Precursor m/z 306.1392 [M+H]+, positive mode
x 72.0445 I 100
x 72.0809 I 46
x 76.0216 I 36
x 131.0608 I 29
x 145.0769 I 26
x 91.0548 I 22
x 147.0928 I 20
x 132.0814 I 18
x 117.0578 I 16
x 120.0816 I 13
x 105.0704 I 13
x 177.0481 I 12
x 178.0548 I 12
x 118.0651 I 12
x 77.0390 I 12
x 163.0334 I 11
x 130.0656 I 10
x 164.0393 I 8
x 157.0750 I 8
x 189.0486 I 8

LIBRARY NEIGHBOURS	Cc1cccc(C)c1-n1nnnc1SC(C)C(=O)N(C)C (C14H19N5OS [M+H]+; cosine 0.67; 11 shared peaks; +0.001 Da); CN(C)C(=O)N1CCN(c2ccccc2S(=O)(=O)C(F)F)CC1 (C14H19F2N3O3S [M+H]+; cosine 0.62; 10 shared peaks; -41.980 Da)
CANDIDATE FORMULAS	C10H22ClF2N3O3 (+0.5 ppm), C11H20FN5O2S (-0.8 ppm), C14H19N5OS (+2.9 ppm), C13H21ClFN3O2 (+4.2 ppm), C11H15N9O2 (-9.7 ppm); 27 CHNOPSFCl formulas within 10 ppm
FORMULA	C14H19N5OS
FRAGMENTS	91.0548 C7H7+; 72.0809 C4H10N+; 72.0445 C3H6NO+
SMILES	Cc1ccc(-n2nnnc2SC(C)C(=O)N(C)C)c(C)c1
NAME	2-{[1-(2,4-dimethylphenyl)-1H-1,2,3,4-tetrazol-5-yl]sulfanyl}-N,N-dimethylpropanamide
INSTRUMENT	Bruker timsTOF Pro 2
COLLISION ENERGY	60 eV
CCS	170.2
